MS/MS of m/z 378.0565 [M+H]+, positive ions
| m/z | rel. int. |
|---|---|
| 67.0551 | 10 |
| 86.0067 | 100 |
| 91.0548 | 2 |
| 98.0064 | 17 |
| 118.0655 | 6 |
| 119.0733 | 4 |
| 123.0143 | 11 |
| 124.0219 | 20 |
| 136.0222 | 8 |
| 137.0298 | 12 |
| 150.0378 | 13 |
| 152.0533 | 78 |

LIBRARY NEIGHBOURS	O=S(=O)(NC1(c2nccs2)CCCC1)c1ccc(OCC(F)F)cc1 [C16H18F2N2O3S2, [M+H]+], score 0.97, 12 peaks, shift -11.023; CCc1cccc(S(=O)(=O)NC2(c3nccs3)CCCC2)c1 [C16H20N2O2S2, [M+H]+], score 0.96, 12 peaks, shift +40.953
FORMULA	C14H14F3N3O2S2
GROUPS	sulfonamide; pyridine; thiazole; trifluoromethyl
SMILES	O=S(=O)(NC1(c2nccs2)CCCC1)c1ccc(C(F)(F)F)nc1
INSTRUMENT	Bruker timsTOF Pro 2
COLLISION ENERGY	60 eV
